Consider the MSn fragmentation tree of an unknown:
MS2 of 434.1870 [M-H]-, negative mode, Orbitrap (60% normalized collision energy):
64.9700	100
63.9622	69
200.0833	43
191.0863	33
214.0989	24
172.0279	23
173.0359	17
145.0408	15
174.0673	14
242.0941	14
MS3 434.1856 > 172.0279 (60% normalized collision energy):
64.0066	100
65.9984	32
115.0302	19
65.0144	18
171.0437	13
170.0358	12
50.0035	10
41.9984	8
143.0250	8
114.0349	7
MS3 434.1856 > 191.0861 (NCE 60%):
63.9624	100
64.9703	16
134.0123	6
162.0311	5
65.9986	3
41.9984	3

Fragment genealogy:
C20H28N5O4S- -(C11H24N3O2S)-> C9H4N2O2-
C20H28N5O4S- -(C13H13N3O2)-> C7H15N2O2S-
FORMULA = C20H29N5O4S
NAME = 1-({2-METHYL-5-[4-(PYRROLIDINE-1-CARBONYL)-1H-PYRAZOL-5-YL]FURAN-3-YL}SULFONYL)-4-PROPYLPIPERAZINE
SMILES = C(C)CN1CCN(S(=O)(=O)c2cc(-c3[nH]ncc3C(=O)N3CCCC3)oc2C)CC1
